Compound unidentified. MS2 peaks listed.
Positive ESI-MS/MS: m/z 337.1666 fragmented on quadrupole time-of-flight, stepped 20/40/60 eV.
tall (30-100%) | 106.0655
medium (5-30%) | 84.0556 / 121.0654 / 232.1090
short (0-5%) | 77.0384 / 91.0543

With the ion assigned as [M+H]+, the free molecule has mass 337.1666 - 1.0073 = 336.1593.
Elemental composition C19H20N4O2 (+2.1 ppm, RDBE 12), picked from 44 formulas within 10 ppm.
Taking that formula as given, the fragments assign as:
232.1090 C12H14N3O2+, loss of C7H7N
121.0654 C8H9O+, loss of C11H12N4O
106.0655 C7H8N+, loss of C12H13N3O2
91.0543 C7H7+, loss of C12H14N4O2; benzyl/tropylium
84.0556 C3H6N3+, loss of C16H15NO2
77.0384 C6H5+, loss of C13H16N4O2; phenyl
Solution: 2-(2-methoxyphenyl)-N-{1-[2-(pyridin-4-yl)ethyl]-1H-pyrazol-3-yl}acetamide (C19H20N4O2), SMILES COc1ccccc1CC(=O)Nc1ccn(CCc2ccncc2)n1.
